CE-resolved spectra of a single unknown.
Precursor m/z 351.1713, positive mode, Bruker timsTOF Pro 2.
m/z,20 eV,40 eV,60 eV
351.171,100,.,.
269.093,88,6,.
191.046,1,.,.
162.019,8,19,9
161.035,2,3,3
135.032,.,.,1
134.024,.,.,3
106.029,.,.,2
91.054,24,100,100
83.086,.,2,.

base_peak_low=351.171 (C21H23N2O3+); base_peak_high=91.054 (C7H7+)
ADDUCT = [M+H]+
FORMULA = C21H22N2O3
SMILES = O=C(c1ccc2oc(=O)[nH]c2c1)N(Cc1ccccc1)C1CCCCC1
